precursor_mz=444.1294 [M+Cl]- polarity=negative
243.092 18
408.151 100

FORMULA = C23H21F2N3O2
FRAGMENTS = 408.151 C23H20F2N3O2-
SMILES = Cc1cc(CNC(=O)c2cncc(C(=O)NCc3ccc(F)c(C)c3)c2)ccc1F
INSTRUMENT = Orbitrap ID-X
COLLISION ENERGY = 30% (normalized)
